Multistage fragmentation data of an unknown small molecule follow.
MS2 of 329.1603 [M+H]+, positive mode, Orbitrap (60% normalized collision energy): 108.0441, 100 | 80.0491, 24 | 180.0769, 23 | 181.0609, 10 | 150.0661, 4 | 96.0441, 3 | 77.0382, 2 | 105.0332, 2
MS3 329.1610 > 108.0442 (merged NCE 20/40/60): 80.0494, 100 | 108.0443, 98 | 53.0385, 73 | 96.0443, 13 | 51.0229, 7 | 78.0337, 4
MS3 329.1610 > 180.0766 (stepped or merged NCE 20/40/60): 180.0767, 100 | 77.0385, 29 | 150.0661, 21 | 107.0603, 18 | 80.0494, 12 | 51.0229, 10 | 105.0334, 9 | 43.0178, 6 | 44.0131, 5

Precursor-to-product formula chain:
C17H21N4O3+ -(C11H15N3O2)-> C6H6NO+
C17H21N4O3+ -(C9H11NO)-> C8H10N3O2+
Give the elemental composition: C17H20N4O3. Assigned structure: CC(C)Oc1ncccc1CNC(=O)c1cc2c(nn1)CCOC2.
